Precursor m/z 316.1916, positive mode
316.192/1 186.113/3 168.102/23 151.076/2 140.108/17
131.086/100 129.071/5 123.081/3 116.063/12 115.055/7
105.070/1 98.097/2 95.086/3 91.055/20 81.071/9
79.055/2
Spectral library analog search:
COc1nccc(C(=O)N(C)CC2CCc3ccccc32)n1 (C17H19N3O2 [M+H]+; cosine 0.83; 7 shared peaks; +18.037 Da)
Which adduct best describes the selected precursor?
[M+H]+
What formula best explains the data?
C19H25NO3
Write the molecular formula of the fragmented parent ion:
C19H26NO3+
For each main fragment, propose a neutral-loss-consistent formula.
168.102 C9H14NO2+, 131.086 C10H11+, 91.055 C7H7+
Enter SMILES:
Cc1ccc2c(c1)C(NC(=O)CC1CCC(C(=O)O)CC1)CC2
Which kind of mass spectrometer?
Bruker timsTOF Pro 2
CE:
20/40/60 eV combined
Collision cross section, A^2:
179.2
